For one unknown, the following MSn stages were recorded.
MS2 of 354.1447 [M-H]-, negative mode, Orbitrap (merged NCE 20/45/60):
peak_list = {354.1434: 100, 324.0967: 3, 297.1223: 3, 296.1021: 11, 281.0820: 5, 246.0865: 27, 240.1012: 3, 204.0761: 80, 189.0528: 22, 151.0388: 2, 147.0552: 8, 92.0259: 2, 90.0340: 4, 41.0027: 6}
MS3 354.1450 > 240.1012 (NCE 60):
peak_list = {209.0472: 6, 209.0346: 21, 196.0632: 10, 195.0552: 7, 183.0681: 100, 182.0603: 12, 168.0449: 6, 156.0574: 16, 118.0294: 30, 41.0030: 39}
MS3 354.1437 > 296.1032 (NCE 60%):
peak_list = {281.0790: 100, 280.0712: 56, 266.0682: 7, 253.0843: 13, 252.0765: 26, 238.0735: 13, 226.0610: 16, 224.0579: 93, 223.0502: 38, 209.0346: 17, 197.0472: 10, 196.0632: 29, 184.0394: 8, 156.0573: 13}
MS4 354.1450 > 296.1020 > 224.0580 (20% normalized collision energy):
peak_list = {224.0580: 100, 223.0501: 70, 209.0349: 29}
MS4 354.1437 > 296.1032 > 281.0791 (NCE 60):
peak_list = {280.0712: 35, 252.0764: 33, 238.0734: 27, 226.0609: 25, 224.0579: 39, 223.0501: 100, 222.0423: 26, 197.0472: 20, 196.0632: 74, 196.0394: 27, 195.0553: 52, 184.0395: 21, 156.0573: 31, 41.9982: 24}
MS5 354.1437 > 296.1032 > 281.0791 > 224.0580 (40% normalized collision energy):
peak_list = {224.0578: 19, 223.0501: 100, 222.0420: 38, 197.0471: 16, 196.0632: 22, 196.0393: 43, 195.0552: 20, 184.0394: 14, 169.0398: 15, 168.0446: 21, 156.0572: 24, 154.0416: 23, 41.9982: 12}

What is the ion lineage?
C19H20N3O4- -(C3H6O)-> C16H14N3O3- -(CH3)-> C15H11N3O3- -(C2H3NO)-> C13H8N2O2-
Question: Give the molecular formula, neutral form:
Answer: C19H21N3O4
Question: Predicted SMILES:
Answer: CC(=O)C1=C(c2ccc(OC)cc2)c2c(n(C)c(=O)n(C)c2=O)NC1C
